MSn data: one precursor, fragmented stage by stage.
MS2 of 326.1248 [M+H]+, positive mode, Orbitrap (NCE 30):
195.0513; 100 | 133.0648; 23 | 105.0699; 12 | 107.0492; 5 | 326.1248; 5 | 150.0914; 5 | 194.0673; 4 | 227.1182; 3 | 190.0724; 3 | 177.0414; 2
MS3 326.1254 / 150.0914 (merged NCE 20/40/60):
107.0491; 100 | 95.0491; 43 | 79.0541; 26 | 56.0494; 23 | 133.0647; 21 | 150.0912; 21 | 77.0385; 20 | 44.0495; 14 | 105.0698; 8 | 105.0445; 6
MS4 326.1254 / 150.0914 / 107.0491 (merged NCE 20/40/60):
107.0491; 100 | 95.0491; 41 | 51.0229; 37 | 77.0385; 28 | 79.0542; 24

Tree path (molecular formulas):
C16H16N5O3+, minus C7H4N4O2 gives C9H12NO+, minus C2H5N gives C7H7O+
{"formula": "C16H15N5O3", "smiles": "Cn1cnc2c(C(=O)N3CC(Oc4ccccc4)C3)[nH]nc2c1=O"}
